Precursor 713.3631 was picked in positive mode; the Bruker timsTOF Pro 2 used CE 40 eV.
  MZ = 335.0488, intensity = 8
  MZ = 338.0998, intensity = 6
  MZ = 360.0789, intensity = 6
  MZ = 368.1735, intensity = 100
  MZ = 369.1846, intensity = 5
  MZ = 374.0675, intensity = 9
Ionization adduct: [2M+Na]+. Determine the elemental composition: C19H24FN3O2.
